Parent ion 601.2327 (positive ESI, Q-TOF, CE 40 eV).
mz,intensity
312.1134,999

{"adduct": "[2M+Na]+", "neutral_mass": "289.1227", "formula": "C15H16FN3O2", "precursor_ion": "C30H32F2N6NaO4+"}
